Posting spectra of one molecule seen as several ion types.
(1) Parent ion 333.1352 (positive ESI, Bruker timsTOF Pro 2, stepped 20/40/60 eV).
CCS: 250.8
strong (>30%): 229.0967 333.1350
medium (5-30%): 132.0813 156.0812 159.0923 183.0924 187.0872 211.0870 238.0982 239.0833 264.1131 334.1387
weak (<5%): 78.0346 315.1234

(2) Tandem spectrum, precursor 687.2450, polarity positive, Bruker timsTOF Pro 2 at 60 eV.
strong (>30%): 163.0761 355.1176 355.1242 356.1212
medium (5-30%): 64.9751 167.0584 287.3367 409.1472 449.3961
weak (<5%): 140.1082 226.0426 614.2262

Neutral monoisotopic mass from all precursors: 332.1279 from 333.1352 as [M+H]+; 332.1279 from 687.2450 as [2M+Na]+.
1. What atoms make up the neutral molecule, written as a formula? C19H16N4O2
2. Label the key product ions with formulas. from the [M+H]+ precursor, 315.1234 C19H15N4O+, 187.0872 C11H11N2O+, 159.0923 C10H11N2+, 132.0813 C9H10N+
3. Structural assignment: CCn1ccc2cc(NC(=O)c3cnc4ccccn4c3=O)ccc21
